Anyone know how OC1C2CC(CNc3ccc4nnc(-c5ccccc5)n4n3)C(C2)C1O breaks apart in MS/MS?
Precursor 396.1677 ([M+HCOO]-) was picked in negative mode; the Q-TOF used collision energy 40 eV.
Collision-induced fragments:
107.051:27 168.056:23 170.071:72 195.068:846 197.082:37 210.079:436 212.094:32 250.110:45 292.156:47 320.152:200 322.168:78 332.154:24 348.146:112 350.163:999
CCS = 194.3
